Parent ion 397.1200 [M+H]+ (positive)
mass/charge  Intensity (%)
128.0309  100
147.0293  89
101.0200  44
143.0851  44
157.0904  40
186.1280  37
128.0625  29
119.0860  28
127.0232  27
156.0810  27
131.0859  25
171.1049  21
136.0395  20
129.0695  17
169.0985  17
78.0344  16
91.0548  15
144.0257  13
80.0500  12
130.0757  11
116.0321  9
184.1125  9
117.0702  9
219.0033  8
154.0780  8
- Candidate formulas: C15H23Cl2FN4O3 (-1.0 ppm), C19H19F3N2O2S (+2.0 ppm), C26H17FO3 (-8.7 ppm); 188 CHNOPSFCl formulas within 10 ppm
- Formula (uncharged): C19H19F3N2O2S
- Structural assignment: CCc1ccc(C2=CCN(S(=O)(=O)c3cccnc3C(F)(F)F)CC2)cc1
- MS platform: Bruker timsTOF Pro 2
- CE: 60 eV
- CCS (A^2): 188.8
